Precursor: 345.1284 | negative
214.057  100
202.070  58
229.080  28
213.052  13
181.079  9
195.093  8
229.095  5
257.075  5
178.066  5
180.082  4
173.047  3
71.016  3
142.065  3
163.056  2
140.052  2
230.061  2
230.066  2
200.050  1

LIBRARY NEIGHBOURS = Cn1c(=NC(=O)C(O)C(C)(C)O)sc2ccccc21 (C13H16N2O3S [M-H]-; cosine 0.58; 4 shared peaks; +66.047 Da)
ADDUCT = [M-H]-
NEUTRAL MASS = 346.1351
FORMULA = C18H22N2O3S
PRECURSOR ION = C18H21N2O3S-
FRAGMENTS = 257.075 C14H13N2OS-; 229.080 C13H13N2S-; 202.070 C12H12NS-
GROUPS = amide; alcohol; benzene ring; thiazole
SMILES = Cc1sc(NC(=O)C(C)(O)C(C)O)nc1-c1ccc2c(c1)CCC2
INSTRUMENT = Bruker timsTOF Pro 2
COLLISION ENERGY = 60 eV
CCS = 194.1
